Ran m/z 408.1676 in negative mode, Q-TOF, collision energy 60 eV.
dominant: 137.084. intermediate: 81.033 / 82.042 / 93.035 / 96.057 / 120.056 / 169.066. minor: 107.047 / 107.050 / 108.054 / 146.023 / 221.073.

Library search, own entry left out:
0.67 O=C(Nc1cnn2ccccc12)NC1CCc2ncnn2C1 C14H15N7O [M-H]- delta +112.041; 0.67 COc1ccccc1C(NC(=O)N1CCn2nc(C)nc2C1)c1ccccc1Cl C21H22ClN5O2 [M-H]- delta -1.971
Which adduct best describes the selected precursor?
[M+HCOO]-
Possible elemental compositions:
C16H26FNO7 (+0.2 ppm), C20H21N5O2 (-0.4 ppm), C11H23FN9O2P (-0.7 ppm), C12H22FN7O5 (+7.6 ppm), C17H25N5O2S (-9.6 ppm); 52 CHNOPSFCl formulas within 10 ppm
Anyone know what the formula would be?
C20H21N5O2
Which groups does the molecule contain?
urea; benzene ring
What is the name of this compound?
1-[(4-phenoxyphenyl)methyl]-3-{5H,6H,7H,8H-[1,2,4]triazolo[1,5-a]pyridin-6-yl}urea
In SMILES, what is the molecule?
O=C(NCc1ccc(Oc2ccccc2)cc1)NC1CCc2ncnn2C1
